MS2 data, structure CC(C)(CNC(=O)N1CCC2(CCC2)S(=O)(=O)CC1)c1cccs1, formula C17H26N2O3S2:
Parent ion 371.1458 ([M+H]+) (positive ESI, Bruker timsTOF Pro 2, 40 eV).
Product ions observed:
x=81.071 y=40 [C6H9+]; x=82.066 y=35 [C5H8N+]; x=97.011 y=59 [C5H5S+]; x=97.089 y=62 [C6H11N+];
x=104.017 y=223 [C3H6NOS+]; x=110.028 y=96; x=110.097 y=39 [C7H12N+]; x=122.028 y=908 [C3H8NO2S+];
x=139.058 y=94 [C8H11S+]; x=182.064 y=32 [C9H12NOS+]; x=190.090 y=999 [C8H16NO2S+]; x=216.069 y=71 [C9H14NO3S+]
CCS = 179.3
